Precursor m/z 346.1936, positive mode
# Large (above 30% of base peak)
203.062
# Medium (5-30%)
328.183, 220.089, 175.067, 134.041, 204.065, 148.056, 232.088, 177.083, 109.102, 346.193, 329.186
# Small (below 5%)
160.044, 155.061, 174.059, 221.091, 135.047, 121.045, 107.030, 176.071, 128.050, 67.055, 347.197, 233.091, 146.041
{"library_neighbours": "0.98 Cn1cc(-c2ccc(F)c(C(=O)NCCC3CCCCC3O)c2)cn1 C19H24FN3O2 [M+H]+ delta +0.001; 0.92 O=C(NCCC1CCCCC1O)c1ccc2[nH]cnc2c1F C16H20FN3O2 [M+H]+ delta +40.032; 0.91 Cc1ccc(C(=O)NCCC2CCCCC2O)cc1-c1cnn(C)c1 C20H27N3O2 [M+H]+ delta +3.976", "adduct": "[M+H]+", "formula": "C19H24FN3O2", "fragments": "328.183 C19H23FN3O+; 220.089 C11H11FN3O+; 203.062 C11H8FN2O+", "neutral_losses": "H2O (water) to 328.183", "smiles": "Cn1cc(-c2ccc(F)c(C(=O)NCC3(C)CCCCC3O)c2)cn1", "instrument": "Bruker timsTOF Pro 2", "collision_energy": "20/40/60 eV combined", "ccs": "187.9"}
